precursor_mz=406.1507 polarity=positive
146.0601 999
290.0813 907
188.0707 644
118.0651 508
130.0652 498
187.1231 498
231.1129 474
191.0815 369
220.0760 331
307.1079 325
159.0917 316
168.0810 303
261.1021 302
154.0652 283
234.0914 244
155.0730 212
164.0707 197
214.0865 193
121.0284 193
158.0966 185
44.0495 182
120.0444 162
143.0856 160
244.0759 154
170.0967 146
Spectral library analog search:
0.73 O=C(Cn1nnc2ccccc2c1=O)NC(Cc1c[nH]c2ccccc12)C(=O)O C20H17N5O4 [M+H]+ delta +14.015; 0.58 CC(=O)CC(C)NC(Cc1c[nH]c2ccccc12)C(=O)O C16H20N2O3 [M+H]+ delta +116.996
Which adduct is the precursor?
[M+H]+
Formulas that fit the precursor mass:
C13H20F5N5O4 (-0.3 ppm), C21H19N5O4 (-0.7 ppm), C15H20N9O3P (+1.9 ppm), C11H25FN5O8P (+2.3 ppm); 65 CHNOPSFCl formulas within 5 ppm
Provide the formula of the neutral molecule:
C21H19N5O4
Annotated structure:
CC(C(=O)NC(Cc1c[nH]c2ccccc12)C(=O)O)n1nnc2ccccc2c1=O
Instrument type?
Orbitrap ID-X
Which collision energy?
NCE 15/20/60 merged
